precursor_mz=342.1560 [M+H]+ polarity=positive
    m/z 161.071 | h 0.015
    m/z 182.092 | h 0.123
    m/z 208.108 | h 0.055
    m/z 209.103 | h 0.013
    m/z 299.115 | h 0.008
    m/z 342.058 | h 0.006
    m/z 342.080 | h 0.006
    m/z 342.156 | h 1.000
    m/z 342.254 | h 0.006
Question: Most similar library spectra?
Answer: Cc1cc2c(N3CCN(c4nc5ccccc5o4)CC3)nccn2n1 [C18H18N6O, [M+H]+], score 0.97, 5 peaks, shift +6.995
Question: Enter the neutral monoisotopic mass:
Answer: 341.1488
Question: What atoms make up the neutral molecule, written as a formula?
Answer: C17H19N5O3
Question: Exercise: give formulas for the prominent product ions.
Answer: 208.108 C10H14N3O2+; 182.092 C8H12N3O2+
Question: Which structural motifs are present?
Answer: methoxy; benzene ring; piperazine; pyrimidine
Question: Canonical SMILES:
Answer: C1CN(c2nc3ccccc3o2)CCN1c1nc(OC)cc(OC)n1
Question: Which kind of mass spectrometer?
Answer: Orbitrap ID-X
Question: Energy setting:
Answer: 20% (normalized)
